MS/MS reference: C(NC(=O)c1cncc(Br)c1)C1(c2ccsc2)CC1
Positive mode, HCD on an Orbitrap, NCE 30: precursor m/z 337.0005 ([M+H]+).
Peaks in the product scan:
Tall, >30%: 137.042 [C8H9S+] 183.939 [C6H3BrNO+] 200.966 [C6H6BrN2O+] 337.000 [C14H14BrN2OS+]
Medium, 5-30%: 58.995 97.011 [C5H5S+] 103.054 109.011 [C6H5S+] 135.026 [C8H7S+]
Short, <5%: 152.053 [C8H10NS+] 153.061 [C8H11NS+] 185.955 [C6H5BrNO+] 307.974 [C13H11BrNOS+]
